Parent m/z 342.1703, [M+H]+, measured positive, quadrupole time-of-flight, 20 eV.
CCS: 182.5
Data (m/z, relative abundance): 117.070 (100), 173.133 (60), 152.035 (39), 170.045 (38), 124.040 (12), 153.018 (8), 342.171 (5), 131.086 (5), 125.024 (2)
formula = C20H23NO4
smiles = CC(C)C1CCc2ccccc2C1NC(=O)c1ccoc1CC(=O)O
